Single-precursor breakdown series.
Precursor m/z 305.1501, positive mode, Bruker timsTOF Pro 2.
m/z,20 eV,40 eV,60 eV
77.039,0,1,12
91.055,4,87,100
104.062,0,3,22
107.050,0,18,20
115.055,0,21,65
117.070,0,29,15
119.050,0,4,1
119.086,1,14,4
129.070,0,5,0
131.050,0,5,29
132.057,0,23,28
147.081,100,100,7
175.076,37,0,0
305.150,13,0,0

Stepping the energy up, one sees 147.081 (C10H11O+) lose its lead to 91.055 (C7H7+).
ADDUCT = [M+H]+
FRAGMENTS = 175.076 C11H11O2+; 147.081 C10H11O+; 132.057 C9H8O+; 131.050 C9H7O+; 119.086 C9H11+; 117.070 C9H9+; 115.055 C9H7+; 107.050 C7H7O+
FORMULA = C16H20N2O4
SMILES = COc1cccc(C2(C(=O)N3CCOC(C(N)=O)C3)CC2)c1
NAME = 4-[1-(3-methoxyphenyl)cyclopropanecarbonyl]morpholine-2-carboxamide
